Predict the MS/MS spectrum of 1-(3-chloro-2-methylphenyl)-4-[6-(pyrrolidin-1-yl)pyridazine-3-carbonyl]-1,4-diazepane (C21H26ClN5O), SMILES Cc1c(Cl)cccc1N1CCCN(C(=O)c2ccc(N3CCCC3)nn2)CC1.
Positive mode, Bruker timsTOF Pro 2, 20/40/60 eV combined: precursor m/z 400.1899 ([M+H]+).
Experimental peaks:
400.1907 100.0
259.1559 8.9
233.1402 20.5
219.1249 5.4
176.0823 53.7
148.0770 20.8
131.0620 5.3
120.0812 17.9
